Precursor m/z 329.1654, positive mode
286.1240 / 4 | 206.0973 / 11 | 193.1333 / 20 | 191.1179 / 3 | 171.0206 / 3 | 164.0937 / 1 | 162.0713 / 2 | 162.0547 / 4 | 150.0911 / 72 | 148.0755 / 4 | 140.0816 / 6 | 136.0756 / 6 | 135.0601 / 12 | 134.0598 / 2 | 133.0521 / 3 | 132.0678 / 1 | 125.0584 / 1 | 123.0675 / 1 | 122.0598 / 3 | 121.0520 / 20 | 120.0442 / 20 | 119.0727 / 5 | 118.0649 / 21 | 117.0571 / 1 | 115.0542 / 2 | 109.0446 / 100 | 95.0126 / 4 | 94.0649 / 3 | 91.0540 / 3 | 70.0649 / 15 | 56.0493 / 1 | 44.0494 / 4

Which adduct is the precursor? [M+H]+. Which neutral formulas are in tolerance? C19H21FN2O2 (-1.8 ppm), C15H30Cl2O3 (+2.8 ppm), C20H25O2P (-3.3 ppm); 23 CHNOPSFCl formulas within 5 ppm. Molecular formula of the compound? C19H21FN2O2. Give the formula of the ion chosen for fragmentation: C19H22FN2O2+. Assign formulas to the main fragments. 150.0911 C9H12NO+; 118.0649 C8H8N+; 109.0446 C7H6F+. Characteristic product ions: 109.0446 = fluorobenzyl. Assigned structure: COc1ccccc1N1CCN(C(=O)Cc2cccc(F)c2)CC1. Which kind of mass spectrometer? Orbitrap ID-X. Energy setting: NCE 60%.
